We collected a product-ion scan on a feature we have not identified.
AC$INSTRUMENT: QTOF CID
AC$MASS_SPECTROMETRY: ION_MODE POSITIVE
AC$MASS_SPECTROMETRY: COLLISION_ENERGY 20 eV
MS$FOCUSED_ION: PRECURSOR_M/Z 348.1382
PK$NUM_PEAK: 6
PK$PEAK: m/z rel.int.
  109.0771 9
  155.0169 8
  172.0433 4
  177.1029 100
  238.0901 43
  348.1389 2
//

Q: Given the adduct [M+H]+, what is the neutral mass? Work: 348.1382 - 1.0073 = 347.1309 Da.
Formula: C17H21N3O3S, +1.6 ppm, RDBE 9 (one of 72 candidates at 10 ppm).
Sub-formulas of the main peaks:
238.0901 C12H16NO2S+, loss of C5H6N2O
177.1029 C10H13N2O+, loss of C7H9NO2S
172.0433 C7H10NO2S+, loss of C10H12N2O
155.0169 C7H7O2S+, loss of C10H15N3O
109.0771 C6H9N2+, loss of C11H13NO3S
Product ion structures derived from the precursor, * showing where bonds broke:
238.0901 *C1(NS(=O)(=O)c2ccc(C)cc2)CCCC1
177.1029 *C1(c2noc(C3CC3)n2)CCCC1
172.0433 *NS(=O)(=O)c1ccc(C)cc1
155.0169 *S(=O)(=O)c1ccc(C)cc1
Best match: Cc1ccc(S(=O)(=O)NC2(c3noc(C4CC4)n3)CCCC2)cc1 [C17H21N3O3S]
